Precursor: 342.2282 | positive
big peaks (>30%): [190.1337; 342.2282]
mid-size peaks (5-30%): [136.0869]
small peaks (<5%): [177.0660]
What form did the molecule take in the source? [M+H]+
Neutral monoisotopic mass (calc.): 341.2216
Which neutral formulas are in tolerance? C19H27N5O (-1.9 ppm), C18H31NO5 (+2.1 ppm), C11H29ClFN9 (-2.7 ppm); 9 CHNOPSFCl formulas within 5 ppm
Suggest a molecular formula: C19H27N5O
What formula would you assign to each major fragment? 190.1337 C11H16N3+, 136.0869 C7H10N3+
Structure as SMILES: CCc1cnc(N2CCC(COc3ccc(C(C)(C)C)nn3)C2)nc1
Instrument: Orbitrap ID-X
Collision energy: 20% (normalized)
